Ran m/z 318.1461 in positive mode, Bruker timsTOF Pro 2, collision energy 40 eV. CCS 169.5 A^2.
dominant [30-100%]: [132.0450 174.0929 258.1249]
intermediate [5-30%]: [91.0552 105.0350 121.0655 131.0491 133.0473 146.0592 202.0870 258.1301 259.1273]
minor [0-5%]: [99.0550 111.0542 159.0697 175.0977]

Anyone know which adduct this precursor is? [M+H]+
How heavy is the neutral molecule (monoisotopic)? 317.1376
Precursor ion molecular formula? C16H20N3O4+
Can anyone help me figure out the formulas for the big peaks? 258.1249 C14H16N3O2+, 202.0870 C12H12NO2+, 174.0929 C11H12NO+, 132.0450 C8H6NO+, 131.0491 C9H7O+, 121.0655 C8H9O+, 105.0350 C7H5O+, 91.0552 C7H7+
m/z 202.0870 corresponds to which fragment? C12H12NO2+
Loss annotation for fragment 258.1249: C2H4O2
Key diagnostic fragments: 91.0552 = benzyl/tropylium
Write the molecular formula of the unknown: C16H19N3O4
Q: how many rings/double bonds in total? 9
Groups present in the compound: amide, methoxy, benzene ring, morpholine
Structure, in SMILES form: COC(C(=O)N1CCOC(c2nnc(C)o2)C1)c1ccccc1
